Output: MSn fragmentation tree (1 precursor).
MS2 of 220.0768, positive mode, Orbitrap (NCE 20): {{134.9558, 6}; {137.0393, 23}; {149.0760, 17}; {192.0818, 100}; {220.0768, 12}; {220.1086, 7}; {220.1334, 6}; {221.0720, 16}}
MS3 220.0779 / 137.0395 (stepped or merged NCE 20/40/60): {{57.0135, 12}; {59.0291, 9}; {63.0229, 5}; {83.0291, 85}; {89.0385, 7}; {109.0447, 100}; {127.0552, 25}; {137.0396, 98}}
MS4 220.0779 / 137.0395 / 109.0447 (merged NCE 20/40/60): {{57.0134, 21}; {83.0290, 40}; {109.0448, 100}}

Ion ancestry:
C12H11FNO2+, minus C4H5NO gives C8H6FO+, minus CO gives C7H6F+
Q: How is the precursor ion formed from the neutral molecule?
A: [M+H-H2O]+
Q: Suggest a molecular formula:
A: C12H12FNO3
Q: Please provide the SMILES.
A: Cc1cc(F)cc(C(=O)NC2(C(=O)O)CC2)c1
